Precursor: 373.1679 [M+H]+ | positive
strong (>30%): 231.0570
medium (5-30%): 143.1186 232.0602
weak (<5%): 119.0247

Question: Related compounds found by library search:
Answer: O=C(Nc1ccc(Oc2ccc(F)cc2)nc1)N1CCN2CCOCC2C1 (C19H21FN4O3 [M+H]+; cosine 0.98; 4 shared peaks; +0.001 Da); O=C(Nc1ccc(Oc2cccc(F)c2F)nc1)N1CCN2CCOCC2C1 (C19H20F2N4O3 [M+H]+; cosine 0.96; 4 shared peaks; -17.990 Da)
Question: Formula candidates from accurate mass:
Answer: C19H21FN4O3 (+2.3 ppm), C19H29FO2S2 (+3.6 ppm), C15H27ClF2N2O4 (-5.7 ppm), C18H25FO7 (+5.9 ppm), C14H24N6O4S (+7.1 ppm); 82 CHNOPSFCl formulas within 10 ppm
Question: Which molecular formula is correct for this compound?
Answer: C19H21FN4O3
Question: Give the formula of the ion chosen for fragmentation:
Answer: C19H22FN4O3+
Question: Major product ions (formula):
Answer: 231.0570 C12H8FN2O2+; 143.1186 C7H15N2O+
Question: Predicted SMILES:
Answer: c1cc(F)cc(Oc2ccc(NC(=O)N3CCN4CCOCC4C3)cn2)c1
Question: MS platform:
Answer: Bruker timsTOF Pro 2
Question: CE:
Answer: 40 eV
Question: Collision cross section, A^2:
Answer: 198.4
